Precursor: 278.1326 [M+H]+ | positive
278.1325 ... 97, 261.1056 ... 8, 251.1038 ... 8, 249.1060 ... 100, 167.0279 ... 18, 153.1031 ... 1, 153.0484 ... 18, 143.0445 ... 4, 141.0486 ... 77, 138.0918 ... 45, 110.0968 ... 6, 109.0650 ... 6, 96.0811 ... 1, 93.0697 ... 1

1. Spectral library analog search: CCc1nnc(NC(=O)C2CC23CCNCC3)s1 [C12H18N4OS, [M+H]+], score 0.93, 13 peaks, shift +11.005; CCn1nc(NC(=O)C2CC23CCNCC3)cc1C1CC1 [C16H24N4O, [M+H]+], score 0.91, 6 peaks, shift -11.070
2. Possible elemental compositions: C8H18F3N3O4 (+1.4 ppm), C14H19N3OS (+1.6 ppm), C9H14F3N7 (-3.4 ppm), C6H18ClF2N7O (+8.6 ppm); 20 CHNOPSFCl formulas within 10 ppm
3. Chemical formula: C14H19N3OS
4. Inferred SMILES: O=C(Nc1nc(C2CC2)cs1)C1CC12CCNCC2
5. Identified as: N-(4-cyclopropyl-1,3-thiazol-2-yl)-6-azaspiro[2.5]octane-1-carboxamide
6. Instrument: Bruker timsTOF Pro 2
7. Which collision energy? 20 eV
8. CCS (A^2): 164.6
